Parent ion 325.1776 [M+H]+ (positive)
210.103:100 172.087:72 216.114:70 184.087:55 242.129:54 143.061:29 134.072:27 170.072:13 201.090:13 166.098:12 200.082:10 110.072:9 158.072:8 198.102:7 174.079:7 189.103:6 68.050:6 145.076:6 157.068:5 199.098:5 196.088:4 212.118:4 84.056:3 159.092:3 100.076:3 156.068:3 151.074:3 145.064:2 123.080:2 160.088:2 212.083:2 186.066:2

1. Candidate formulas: C17H20N6O (+1.4 ppm), C12H20F4N6 (+5.4 ppm), C11H25ClN6O3 (+8.2 ppm); 35 CHNOPSFCl formulas within 10 ppm
2. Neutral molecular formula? C17H20N6O
3. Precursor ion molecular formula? C17H21N6O+
4. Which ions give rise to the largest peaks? 216.114 C12H14N3O+; 210.103 C13H12N3+; 172.087 C10H10N3+
5. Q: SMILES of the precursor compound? n1ncn(C)c1C1CC(OC)CN1c1ncnc2cccc(C)c12
6. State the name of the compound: 4-[(2S,4R)-4-methoxy-2-(4-methyl-4H-1,2,4-triazol-3-yl)pyrrolidin-1-yl]-5-methylquinazoline
7. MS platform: Bruker timsTOF Pro 2
8. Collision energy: 40 eV
9. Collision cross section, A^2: 175.5
